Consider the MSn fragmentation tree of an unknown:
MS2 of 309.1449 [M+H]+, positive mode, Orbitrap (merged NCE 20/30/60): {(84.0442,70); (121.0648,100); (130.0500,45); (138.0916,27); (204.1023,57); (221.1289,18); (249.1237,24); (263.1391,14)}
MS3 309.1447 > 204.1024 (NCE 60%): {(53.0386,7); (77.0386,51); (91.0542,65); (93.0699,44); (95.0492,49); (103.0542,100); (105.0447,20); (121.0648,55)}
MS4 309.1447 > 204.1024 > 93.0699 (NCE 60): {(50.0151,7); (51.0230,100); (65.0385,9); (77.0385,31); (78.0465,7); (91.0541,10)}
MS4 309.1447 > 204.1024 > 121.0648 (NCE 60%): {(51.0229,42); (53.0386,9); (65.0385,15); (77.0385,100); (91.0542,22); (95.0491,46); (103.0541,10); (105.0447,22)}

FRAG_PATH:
C15H21N2O5+ -(C3H7NO3)-> C12H14NO2+ -(C5H5NO2)-> C7H9+
C15H21N2O5+ -(C3H7NO3)-> C12H14NO2+ -(C4H5NO)-> C8H9O+
formula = C15H20N2O5
class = Phenols / 1-hydroxy-2-unsubstituted benzenoids
smiles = CC(=O)NC(CCC(=O)O)C(=O)NCCc1ccc(O)cc1
